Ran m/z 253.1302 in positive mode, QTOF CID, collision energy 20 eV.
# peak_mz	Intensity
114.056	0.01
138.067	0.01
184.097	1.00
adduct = [M+H]+
neutral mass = 252.1222
candidate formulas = C8H17FN4O4 (-1.8 ppm), C11H16N4O3 (+2.7 ppm), C9H18F2N4S (+3.6 ppm), C9H21N2O4P (-3.8 ppm), C11H16F4N2 (-8.1 ppm); 11 CHNOPSFCl formulas within 10 ppm
formula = C11H16N4O3
smiles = O=C(O)C1CCCN1C(=O)CCCn1cncn1
name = 1-[4-(1H-1,2,4-triazol-1-yl)butanoyl]pyrrolidine-2-carboxylic acid
